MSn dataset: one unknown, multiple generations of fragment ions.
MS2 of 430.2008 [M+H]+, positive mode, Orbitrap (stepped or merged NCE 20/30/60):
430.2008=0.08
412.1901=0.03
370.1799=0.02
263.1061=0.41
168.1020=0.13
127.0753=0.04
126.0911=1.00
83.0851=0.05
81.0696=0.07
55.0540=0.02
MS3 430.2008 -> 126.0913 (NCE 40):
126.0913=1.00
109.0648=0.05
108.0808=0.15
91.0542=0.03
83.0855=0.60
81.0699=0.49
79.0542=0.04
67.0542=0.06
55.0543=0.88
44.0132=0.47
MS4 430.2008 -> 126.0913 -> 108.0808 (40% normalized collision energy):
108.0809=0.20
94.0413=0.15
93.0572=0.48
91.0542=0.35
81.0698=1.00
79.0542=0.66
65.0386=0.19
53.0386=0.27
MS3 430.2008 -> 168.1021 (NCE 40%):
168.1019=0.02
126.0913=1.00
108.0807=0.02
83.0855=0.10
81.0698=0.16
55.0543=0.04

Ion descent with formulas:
C22H29ClN5O2+ -(C15H17ClN4O)-> C7H12NO+ -(H2O)-> C7H10N+
C22H29ClN5O2+ -(C13H15ClN4)-> C9H14NO2+
- Which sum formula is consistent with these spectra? C22H28ClN5O2
- 2D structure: CC(=O)NC1CCCC(C(=O)Nc2cc(-c3cnn4c3CC(C)(C)C4)c(Cl)cn2)C1
